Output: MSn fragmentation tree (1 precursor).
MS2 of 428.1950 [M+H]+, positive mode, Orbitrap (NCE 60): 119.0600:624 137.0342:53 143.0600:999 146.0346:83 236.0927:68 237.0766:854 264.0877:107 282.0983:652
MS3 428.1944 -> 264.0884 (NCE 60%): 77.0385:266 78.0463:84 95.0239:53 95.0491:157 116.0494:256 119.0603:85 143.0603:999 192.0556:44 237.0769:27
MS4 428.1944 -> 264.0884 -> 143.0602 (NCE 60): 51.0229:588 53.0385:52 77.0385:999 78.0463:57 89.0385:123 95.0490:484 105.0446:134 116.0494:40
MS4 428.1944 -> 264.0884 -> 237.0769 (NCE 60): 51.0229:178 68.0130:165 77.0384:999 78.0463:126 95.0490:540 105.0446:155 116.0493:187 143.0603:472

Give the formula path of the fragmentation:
C22H22N9O+ -(C8H12N4)-> C14H10N5O+ -(CHN)-> C13H9N4O+
formula: C22H21N9O
smiles: O=C(c1cn(-c2cc(Nc3ccccc3)ncn2)cn1)N1CCN(c2ncccn2)CC1
name: N-PHENYL-6-{4-[4-(PYRIMIDIN-2-YL)PIPERAZINE-1-CARBONYL]-1H-IMIDAZOL-1-YL}PYRIMIDIN-4-AMINE
